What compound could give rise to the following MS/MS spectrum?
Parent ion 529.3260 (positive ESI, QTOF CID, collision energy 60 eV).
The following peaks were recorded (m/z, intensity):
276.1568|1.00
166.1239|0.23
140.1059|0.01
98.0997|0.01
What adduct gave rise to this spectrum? [2M+Na]+. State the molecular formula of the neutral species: C14H23NO3. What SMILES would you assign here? N1(C(=O)C2CCCCO2)CCOCC1C1CCC1.
